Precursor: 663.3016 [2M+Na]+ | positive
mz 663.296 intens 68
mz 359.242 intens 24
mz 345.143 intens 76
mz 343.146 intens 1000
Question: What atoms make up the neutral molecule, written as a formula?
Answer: C17H24N2O2S
Question: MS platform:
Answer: Bruker timsTOF Pro 2
Question: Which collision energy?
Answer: 20 eV
Question: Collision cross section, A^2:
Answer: 263.1
